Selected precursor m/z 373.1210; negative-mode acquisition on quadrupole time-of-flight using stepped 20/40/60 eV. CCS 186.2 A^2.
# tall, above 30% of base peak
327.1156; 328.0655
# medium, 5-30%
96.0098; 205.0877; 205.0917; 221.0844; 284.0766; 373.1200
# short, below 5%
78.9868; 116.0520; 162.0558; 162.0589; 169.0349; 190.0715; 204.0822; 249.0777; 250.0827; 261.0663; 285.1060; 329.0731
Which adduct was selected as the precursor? [M+HCOO]-
Possible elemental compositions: C18H17FN2O3 (+1.5 ppm), C15H18F2N2O4 (-2.0 ppm), C14H21F4O2P (+3.9 ppm), C13H26ClFN2S2 (+5.5 ppm), C8H21ClN8O2S (+9.5 ppm); 58 CHNOPSFCl formulas within 10 ppm
From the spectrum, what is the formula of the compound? C18H17FN2O3
Structure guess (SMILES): O=C(CN1C(=O)C2C3C=CC(C3)C2C1=O)NCc1cccc(F)c1
